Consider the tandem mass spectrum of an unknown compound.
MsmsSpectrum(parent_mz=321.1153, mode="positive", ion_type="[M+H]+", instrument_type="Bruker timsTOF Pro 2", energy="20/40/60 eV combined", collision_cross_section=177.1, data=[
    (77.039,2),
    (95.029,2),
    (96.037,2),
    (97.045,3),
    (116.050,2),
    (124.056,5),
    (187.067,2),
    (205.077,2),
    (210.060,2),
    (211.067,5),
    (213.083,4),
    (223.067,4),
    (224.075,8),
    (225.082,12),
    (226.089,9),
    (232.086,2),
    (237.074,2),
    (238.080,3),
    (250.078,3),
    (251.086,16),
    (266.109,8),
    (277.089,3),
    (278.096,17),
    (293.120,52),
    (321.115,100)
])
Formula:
C18H13FN4O
Best-matching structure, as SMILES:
Cn1c(-c2ccc(Oc3cnccn3)cc2)nc2c(F)cccc21
